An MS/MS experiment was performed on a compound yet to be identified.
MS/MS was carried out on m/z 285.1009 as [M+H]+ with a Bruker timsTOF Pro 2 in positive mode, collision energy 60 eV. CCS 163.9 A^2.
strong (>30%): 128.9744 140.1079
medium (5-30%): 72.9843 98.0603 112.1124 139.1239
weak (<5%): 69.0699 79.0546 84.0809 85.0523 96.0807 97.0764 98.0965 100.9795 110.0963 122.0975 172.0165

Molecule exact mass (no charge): 284.0928. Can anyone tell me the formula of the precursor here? C13H18ClN2O3+. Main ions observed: 140.1079 C8H14NO+; 128.9744 C5H2ClO2+; 112.1124 C7H14N+; 98.0603 C5H8NO+; 72.9843 C3H2Cl+. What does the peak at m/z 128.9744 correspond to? C5H2ClO2+. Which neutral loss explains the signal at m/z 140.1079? C5H4ClNO2. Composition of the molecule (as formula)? C13H17ClN2O3. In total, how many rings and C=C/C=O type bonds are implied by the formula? 6. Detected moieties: amide, lactam, furan, aryl chloride. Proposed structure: O=C(NCCN1CCCCCC1=O)c1ccc(Cl)o1.
